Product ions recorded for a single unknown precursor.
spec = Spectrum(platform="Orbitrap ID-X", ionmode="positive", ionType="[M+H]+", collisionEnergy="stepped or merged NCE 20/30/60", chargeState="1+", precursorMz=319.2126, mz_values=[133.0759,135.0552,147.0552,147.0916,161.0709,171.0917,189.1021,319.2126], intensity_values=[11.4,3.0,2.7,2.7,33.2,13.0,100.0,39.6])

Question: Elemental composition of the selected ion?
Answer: C17H27N4O2+
Question: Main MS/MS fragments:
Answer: 189.1021 C11H13N2O+, 171.0917 C11H11N2+, 161.0709 C9H9N2O+, 133.0759 C8H9N2+
Question: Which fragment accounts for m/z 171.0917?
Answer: C11H11N2+
Question: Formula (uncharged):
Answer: C17H26N4O2
Question: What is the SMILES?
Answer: O=C(c1cccnc1N1CCCCC1)N1CCN(CCO)CC1
